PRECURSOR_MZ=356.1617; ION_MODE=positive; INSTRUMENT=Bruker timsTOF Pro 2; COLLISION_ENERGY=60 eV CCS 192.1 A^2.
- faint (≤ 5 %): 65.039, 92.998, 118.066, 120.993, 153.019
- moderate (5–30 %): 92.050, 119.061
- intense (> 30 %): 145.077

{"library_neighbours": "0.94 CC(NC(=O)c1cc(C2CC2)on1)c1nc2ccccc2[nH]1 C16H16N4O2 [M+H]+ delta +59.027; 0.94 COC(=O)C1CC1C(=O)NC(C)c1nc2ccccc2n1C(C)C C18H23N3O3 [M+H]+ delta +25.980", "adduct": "[M+H]+", "candidate_formulas": "C17H26FN3S2 (-2.2 ppm), C19H21N3O4 (+3.4 ppm), C15H27ClFNO5 (-4.9 ppm); 59 CHNOPSFCl formulas within 10 ppm", "formula": "C19H21N3O4", "fragments": "145.077 C9H9N2+, 119.061 C7H7N2+, 92.050 C6H6N+", "rdbe": "11", "smiles": "COC(=O)c1coc(C(=O)NC(C)c2nc3ccccc3n2C(C)C)c1", "name": "methyl 5-({1-[1-(propan-2-yl)-1H-1,3-benzodiazol-2-yl]ethyl}carbamoyl)furan-3-carboxylate"}
